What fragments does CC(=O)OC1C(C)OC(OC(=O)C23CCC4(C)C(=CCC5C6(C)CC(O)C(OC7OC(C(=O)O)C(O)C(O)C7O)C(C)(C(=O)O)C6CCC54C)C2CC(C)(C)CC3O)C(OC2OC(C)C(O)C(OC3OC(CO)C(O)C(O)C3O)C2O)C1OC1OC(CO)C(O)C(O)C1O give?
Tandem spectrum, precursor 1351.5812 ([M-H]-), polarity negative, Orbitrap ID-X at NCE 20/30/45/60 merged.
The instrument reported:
# s, >30%
193.035
# m, 5-30%
113.024; 72.993; 71.013; 85.029; 101.024; 103.004; 131.035
